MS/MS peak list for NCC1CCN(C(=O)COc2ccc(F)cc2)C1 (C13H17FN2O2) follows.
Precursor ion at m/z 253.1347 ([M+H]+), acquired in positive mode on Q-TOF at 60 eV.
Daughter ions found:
68.050[15] (C4H6N+)
70.065[3] (C4H8N+)
73.008[2] (C6H+)
74.016[16]
75.024[26]
77.039[12]
80.050[5] (C5H6N+)
82.066[70] (C5H8N+)
84.081[3] (C5H10N+)
95.030[100] (C6H4F+)
97.046[6] (C6H6F+)
112.077[10] (C6H10NO+)
123.036[3]
125.040[3] (C7H6FO+)
Collision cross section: 158.2
